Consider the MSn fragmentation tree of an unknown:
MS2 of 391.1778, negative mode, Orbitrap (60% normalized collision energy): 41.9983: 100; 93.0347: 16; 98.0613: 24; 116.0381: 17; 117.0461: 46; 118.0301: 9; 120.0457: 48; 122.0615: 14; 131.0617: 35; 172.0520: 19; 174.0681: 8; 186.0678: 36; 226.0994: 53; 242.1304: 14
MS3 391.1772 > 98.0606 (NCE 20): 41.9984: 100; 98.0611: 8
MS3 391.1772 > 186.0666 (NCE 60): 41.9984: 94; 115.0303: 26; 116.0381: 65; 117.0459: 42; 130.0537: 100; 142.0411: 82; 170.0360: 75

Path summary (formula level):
C22H23N4O3- -(C17H15N3O2)-> C5H8NO-
C22H23N4O3- -(C12H15NO2)-> C10H8N3O-
adduct	[M-H]-
formula	C22H24N4O3
smiles	COc1ccccc1CNC(=O)C1CCCN(C(=O)c2ccc3[nH]ncc3c2)C1
